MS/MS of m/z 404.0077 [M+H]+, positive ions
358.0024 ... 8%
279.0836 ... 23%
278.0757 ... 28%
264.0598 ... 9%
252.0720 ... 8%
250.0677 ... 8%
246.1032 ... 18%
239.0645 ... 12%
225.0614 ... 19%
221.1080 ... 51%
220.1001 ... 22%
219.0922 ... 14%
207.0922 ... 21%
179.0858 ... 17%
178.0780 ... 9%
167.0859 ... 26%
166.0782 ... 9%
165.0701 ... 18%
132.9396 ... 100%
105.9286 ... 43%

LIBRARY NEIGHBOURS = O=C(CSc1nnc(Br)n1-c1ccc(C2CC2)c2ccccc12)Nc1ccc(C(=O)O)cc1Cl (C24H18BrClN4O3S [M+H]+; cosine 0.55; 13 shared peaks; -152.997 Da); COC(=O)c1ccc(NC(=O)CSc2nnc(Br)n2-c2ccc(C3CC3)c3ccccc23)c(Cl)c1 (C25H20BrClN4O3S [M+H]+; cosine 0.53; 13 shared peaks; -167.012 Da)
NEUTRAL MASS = 402.9990
FORMULA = C17H14BrN3O2S
FRAGMENTS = 279.0836 C16H13N3S+, 278.0757 C16H12N3S+, 219.0922 C15H11N2+, 167.0859 C13H11+, 165.0701 C13H9+
SMILES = O=C(O)CSc1nnc(Br)n1-c1ccc(C2CC2)c2ccccc12
NAME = Lesinurad
INSTRUMENT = Orbitrap ID-X
COLLISION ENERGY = NCE 45
